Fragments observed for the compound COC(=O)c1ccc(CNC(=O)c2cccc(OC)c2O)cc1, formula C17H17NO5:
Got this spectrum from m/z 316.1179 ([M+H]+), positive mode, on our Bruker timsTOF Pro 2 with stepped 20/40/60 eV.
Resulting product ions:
121.0653:100 151.0397:77 149.0604:69 316.1186:63 77.0387:12 91.0542:12 284.0920:11 90.0467:9 118.0418:7 78.0462:6 108.0211:5 136.0160:4
CCS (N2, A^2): 178.5
